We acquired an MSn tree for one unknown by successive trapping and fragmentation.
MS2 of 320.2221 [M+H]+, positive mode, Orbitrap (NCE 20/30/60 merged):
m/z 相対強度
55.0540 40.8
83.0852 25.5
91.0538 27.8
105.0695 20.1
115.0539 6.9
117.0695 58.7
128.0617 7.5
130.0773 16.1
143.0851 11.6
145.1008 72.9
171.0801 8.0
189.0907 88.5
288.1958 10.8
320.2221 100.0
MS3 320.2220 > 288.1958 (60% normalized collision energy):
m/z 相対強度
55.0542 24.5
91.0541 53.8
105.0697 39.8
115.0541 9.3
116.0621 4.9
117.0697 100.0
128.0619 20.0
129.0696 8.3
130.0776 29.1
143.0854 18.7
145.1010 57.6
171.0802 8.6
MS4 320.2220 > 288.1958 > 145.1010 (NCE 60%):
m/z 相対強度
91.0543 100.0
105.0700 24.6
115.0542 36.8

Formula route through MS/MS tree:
C19H30NO3+ -(CH4O)-> C18H26NO2+ -(C7H13NO2)-> C11H13+
Q: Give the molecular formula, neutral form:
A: C19H29NO3
Q: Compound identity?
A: 8-{[(1-methoxy-4-methylpentan-2-yl)amino]methyl}-5,6,7,8-tetrahydronaphthalene-2-carboxylic acid
Q: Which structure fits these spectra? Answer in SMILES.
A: COCC(CC(C)C)NCC1CCCc2ccc(C(=O)O)cc21
